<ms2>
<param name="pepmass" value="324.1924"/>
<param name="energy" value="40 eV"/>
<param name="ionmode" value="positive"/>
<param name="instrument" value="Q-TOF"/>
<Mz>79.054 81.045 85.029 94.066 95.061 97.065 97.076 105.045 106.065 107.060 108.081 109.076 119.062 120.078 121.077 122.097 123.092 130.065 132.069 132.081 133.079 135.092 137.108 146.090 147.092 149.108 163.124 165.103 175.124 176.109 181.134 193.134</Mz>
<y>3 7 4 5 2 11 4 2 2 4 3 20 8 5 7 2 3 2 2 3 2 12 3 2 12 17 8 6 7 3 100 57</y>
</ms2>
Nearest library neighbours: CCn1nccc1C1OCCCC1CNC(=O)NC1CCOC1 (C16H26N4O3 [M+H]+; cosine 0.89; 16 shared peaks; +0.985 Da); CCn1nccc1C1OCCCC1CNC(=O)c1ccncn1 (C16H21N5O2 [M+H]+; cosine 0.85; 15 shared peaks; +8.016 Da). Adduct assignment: [M+H]+. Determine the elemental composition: C16H25N3O4. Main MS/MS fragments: 193.134 C11H17N2O+, 181.134 C10H17N2O+, 109.076 C6H9N2+. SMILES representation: CCn1nccc1C1OCCCC1CNC(=O)C1(CO)COC1. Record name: N-{[(2R,3S)-2-(1-ethyl-1H-pyrazol-5-yl)oxan-3-yl]methyl}-3-(hydroxymethyl)oxetane-3-carboxamide.
